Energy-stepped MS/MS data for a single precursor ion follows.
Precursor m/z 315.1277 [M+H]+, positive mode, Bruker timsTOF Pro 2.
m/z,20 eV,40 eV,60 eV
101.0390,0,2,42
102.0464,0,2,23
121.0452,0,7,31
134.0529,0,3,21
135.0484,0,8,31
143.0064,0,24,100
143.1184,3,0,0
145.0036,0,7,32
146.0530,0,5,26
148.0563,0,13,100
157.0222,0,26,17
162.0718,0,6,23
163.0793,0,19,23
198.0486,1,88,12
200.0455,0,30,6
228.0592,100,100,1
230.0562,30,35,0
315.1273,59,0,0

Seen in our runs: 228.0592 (C11H12ClFNO+) tops the low-energy scan, 143.0064 (C7H5ClF+) tops the high-energy scan.
- Can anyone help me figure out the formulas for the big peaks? 228.0592 C11H12ClFNO+; 198.0486 C10H10ClFN+; 163.0793 C10H10FN+; 162.0718 C10H9FN+; 157.0222 C8H7ClF+; 148.0563 C9H7FN+; 146.0530 C10H7F+; 143.0064 C7H5ClF+
- Formula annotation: C15H20ClFN2O2
- Tentative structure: C1CN(CCC(=O)NCC)CC(c2ccc(F)c(Cl)c2)O1
